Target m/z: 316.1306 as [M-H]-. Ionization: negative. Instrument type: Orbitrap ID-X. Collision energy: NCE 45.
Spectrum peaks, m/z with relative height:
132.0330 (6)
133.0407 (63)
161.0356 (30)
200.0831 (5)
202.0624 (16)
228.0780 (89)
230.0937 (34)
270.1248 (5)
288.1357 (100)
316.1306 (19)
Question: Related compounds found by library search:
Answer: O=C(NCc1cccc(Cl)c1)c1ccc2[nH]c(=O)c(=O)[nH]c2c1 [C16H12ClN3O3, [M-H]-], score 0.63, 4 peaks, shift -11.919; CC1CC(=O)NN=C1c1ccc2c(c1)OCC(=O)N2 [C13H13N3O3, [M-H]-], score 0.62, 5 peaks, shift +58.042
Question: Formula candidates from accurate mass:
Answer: C16H19N3O4 (+1.0 ppm), C14H21F2N3OS (+1.7 ppm), C12H23F3NO3P (+3.5 ppm), C11H20ClN7O2 (+3.7 ppm), C15H24ClNO4 (-4.8 ppm); 20 CHNOPSFCl formulas within 5 ppm
Question: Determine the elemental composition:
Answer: C16H19N3O4
Question: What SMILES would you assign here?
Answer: CC(C)(O)C1CCCN1C(=O)c1ccc2[nH]c(=O)c(=O)[nH]c2c1
